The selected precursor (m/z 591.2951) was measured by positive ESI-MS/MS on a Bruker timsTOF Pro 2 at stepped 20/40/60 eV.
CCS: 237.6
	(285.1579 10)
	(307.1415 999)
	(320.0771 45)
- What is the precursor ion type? [2M+Na]+
- Chemical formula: C17H20N2O2
- Product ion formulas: 307.1415 C17H20N2NaO2+
